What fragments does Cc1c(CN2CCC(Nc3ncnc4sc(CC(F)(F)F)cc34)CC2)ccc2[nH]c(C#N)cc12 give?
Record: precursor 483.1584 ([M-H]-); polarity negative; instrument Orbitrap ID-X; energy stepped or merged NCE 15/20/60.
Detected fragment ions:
	(212.0096) 24 C8H4F2N3S-
	(232.0156) 8 C8H5F3N3S-
	(275.0765) 17 C13H12FN4S-
	(295.0824) 86 C13H13F2N4S-
	(315.0887) 39 C13H14F3N4S-
	(443.1446) 100 C24H20FN6S-
	(463.1511) 56 C24H21F2N6S-
	(483.1569) 25 C24H22F3N6S-
